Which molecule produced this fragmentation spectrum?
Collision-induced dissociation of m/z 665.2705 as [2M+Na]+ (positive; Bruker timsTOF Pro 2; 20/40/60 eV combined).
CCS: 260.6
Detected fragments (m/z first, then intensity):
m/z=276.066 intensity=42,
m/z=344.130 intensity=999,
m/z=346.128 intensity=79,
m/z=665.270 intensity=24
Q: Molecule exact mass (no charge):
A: 321.1399
Q: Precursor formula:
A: C34H46N2NaO6S2+
Q: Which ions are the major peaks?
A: 344.130 C17H23NNaO3S+; 276.066 C12H15NNaO3S+
Q: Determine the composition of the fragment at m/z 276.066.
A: C12H15NNaO3S+
Q: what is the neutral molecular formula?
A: C17H23NO3S
Q: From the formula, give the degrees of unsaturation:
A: 7
Q: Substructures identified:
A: amide, sulfone, benzene ring
Q: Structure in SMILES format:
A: Cc1cccc(S(=O)(=O)CC(=O)N(C2CC2)C(C)C2CC2)c1
